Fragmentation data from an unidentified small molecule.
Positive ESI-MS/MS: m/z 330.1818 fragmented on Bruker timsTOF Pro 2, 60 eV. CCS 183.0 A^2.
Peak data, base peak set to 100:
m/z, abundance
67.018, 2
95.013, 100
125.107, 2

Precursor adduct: [M+H]+. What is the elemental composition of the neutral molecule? C18H23N3O3. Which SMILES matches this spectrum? O=C(c1ccoc1)N1CCC(c2nc(C3CCCCC3)no2)CC1.
